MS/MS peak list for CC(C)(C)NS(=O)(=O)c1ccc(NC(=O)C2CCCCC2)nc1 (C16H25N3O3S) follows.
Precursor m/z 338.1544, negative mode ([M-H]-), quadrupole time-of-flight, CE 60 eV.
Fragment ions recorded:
Peak      Ion m/z   rel. int. label
1         64.019    0.05      C4H2N-
2         77.967    0.05      NO2S-
3         91.030    0.39      C5H3N2-
4         93.047    1.00      C5H5N2-
5         119.025   0.37      C6H3N2O-
6         202.112   0.47      C12H14N2O-
7         228.080   0.02      C9H14N3O2S-
Collision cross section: 189.4
